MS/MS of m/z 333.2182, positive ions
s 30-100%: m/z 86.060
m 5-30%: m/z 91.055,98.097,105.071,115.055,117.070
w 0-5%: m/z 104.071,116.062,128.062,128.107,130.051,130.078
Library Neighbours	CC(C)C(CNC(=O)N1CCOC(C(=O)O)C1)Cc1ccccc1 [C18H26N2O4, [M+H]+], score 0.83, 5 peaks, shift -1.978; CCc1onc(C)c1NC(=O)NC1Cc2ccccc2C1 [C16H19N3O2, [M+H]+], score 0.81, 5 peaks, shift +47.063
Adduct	[M+H]+
Candidate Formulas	C18H33ClO3 (-2.7 ppm), C19H28N2O3 (+2.8 ppm), C19H28F4 (-5.4 ppm), C16H32N2O3S (-7.3 ppm), C14H26F2N6O (-8.1 ppm); 18 CHNOPSFCl formulas within 10 ppm
Formula	C19H28N2O3
Rdbe	7
Smiles	CC(O)CC1COCCN1C(=O)NCC1(Cc2ccccc2)CC1
Instrument	Bruker timsTOF Pro 2
Collision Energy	60 eV
Ccs	177.4
